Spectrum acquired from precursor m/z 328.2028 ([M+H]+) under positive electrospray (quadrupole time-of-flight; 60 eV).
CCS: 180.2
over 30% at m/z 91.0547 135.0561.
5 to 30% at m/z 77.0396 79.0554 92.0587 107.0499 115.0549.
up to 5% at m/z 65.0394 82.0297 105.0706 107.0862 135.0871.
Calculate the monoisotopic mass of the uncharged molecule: 327.1947
Precursor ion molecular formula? C19H26N3O2+
Determine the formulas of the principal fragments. 135.0561 C7H7N2O+, 115.0549 C9H7+, 107.0862 C8H11+, 107.0499 C7H7O+, 105.0706 C8H9+, 91.0547 C7H7+, 79.0554 C6H7+, 77.0396 C6H5+
Annotation, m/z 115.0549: C9H7+
Q: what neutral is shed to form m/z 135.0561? C12H19NO
Characteristic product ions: 91.0547 = benzyl/tropylium, 77.0396 = phenyl
Formula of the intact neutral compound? C19H25N3O2
Number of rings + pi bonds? 9
Can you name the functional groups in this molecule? amide, benzene ring, pyrazole
Output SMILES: CCOc1ccccc1CN(C)C(=O)c1cn(C)nc1C1CCC1
